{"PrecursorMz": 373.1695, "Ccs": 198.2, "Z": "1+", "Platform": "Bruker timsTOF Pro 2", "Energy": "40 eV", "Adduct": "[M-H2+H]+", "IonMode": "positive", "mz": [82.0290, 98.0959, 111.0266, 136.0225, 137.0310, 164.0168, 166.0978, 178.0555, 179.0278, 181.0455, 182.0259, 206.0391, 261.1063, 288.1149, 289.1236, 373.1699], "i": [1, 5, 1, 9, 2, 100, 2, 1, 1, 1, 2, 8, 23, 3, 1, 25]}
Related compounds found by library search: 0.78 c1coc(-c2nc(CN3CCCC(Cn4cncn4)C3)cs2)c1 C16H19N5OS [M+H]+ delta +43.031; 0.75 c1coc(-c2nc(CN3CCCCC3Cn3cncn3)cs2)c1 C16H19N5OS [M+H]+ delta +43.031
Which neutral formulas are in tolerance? C19H26N4O2S (+0.6 ppm), C16H33ClFO4P (-2.7 ppm), C24H23FN2O (-4.2 ppm), C15H26N4O7 (-6.1 ppm), C22H28FO2P (-8.6 ppm); 77 CHNOPSFCl formulas within 10 ppm
So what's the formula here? C19H26N4O2S
Best-matching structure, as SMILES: CC(C)c1nc(C2CCCCCN2C(=O)c2cc3c(s2)CCNC3)no1
